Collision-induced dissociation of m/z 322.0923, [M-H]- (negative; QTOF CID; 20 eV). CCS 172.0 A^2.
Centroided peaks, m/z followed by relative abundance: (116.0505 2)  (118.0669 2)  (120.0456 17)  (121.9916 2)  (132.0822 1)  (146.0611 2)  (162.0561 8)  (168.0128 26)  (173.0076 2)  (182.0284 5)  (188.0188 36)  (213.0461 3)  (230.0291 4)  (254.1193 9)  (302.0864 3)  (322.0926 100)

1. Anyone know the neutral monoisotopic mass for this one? 323.0991
2. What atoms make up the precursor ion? C16H17FNO3S-
3. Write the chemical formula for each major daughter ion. 230.0291 C9H9FNO3S-, 188.0188 C7H7FNO2S-, 182.0284 C8H8NO2S-, 168.0128 C7H6NO2S-
4. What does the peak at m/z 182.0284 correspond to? C8H8NO2S-
5. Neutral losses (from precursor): C7H8 (toluene) to 230.0291
6. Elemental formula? C16H18FNO3S
7. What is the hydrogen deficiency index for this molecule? 8
8. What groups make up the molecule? alcohol; sulfonamide; benzene ring; aryl fluoride
9. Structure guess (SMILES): O=S(=O)(Cc1ccccc1F)NC(CO)Cc1ccccc1
10. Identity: 1-(2-fluorophenyl)-N-[(2R)-1-hydroxy-3-phenylpropan-2-yl]methanesulfonamide
